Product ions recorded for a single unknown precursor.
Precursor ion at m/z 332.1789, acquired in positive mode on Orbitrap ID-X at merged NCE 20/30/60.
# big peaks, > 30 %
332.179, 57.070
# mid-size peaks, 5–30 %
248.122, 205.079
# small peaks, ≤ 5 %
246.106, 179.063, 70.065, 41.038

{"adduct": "[M+H]+", "neutral_mass": "331.1718", "precursor_ion": "C18H26N3OS+", "fragments": "248.122 C13H18N3S+, 205.079 C11H13N2S+, 57.070 C4H9+", "diagnostic_ions": "57.070 = butyl cation", "formula": "C18H25N3OS", "rdbe": "8", "groups": "amide, aniline nitrogen, benzene ring, piperazine, thiazole", "smiles": "Cc1ccc(C)c2sc(N3CCN(C(=O)C(C)(C)C)CC3)nc12", "name": "1-[4-(4,7-dimethyl-1,3-benzothiazol-2-yl)piperazin-1-yl]-2,2-dimethylpropan-1-one"}
